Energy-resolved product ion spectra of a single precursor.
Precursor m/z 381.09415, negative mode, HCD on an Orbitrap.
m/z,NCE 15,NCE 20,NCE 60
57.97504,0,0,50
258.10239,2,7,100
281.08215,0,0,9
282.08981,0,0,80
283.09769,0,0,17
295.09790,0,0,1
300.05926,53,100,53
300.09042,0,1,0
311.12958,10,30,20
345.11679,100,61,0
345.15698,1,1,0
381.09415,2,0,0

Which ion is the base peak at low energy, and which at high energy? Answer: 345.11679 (C20H17N4S-) and 258.10239 (C17H12N3-), respectively.
Adduct	[M+Cl]-
Fragments	345.11679 C20H17N4S-, 258.10239 C17H12N3-, 57.97504 CNS-
Formula	C20H18N4S
Smiles	c1cc(-c2nccc3c2[nH]c2ccccc23)ccc1NC(=S)NCC
